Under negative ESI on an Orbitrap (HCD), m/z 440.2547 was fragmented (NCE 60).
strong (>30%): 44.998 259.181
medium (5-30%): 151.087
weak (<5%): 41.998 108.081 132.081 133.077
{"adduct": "[M+HCOO]-", "candidate_formulas": "C16H37N5O4S (-0.3 ppm), C21H37ClF3N (-0.4 ppm), C24H33N3O2 (-2.0 ppm), C22H32F3N3 (+4.2 ppm), C20H29N9 (+4.8 ppm); 18 CHNOPSFCl formulas within 5 ppm", "formula": "C24H33N3O2", "rdbe": "10", "smiles": "CCc1ccc(CNC(=O)CC2CCN(C(=O)c3[nH]c(C)c(C)c3C)CC2)cc1"}
